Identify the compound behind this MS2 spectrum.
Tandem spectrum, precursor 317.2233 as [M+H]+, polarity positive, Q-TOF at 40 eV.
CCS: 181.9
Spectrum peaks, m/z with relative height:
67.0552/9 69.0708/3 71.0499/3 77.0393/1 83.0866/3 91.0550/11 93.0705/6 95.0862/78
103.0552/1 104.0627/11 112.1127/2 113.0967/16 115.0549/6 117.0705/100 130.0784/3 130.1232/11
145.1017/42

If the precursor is [M+H]+, then M = 317.2233 - 1.0073 = 316.2160 Da.
How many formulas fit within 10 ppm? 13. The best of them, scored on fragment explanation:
C16H29FN2O3 -0.6 ppm, 38%
C19H28N2O2 +3.0 ppm, 95%
C12H25FN8O +7.9 ppm, 47%
C24H28 -9.7 ppm, 84%
In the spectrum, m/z 113.0967 is attributed to C7H13O+ from C19H28N2O2, which C24H28 cannot reproduce.
Given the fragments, C19H28N2O2 is the most plausible formula (+3.0 ppm; RDBE 7).
Peak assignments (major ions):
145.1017 C11H13+, loss of C8H16N2O2
130.1232 C7H16NO+, loss of C12H13NO
117.0705 C9H9+, loss of C10H20N2O2
113.0967 C7H13O+, loss of C12H16N2O
95.0862 C7H11+, loss of C12H18N2O2
Cleavage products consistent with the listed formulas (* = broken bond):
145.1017 *Cc1ccc(C2CCC2)cc1
130.1232 *NCC1CCOC(C)C1
113.0967 *CC1CCOC(C)C1
Result: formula C19H28N2O2, SMILES CC1CC(CNC(=O)NCc2ccc(C3CCC3)cc2)CCO1
